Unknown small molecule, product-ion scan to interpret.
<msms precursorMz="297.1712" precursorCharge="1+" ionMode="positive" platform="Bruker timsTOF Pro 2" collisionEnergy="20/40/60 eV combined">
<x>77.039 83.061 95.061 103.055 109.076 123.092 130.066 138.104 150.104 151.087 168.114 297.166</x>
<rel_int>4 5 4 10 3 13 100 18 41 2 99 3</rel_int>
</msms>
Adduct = [M+H]+
Formula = C17H20N4O
Smiles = Cn1ccnc1C1OCCC1NCc1cccc2cc[nH]c12
